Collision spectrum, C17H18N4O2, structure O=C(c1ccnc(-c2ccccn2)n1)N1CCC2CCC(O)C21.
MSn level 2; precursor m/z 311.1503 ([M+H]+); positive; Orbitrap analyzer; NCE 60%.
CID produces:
strong (>30%): 91.054 93.070 156.056
medium (5-30%): 95.049 96.044 158.071 170.071 265.146
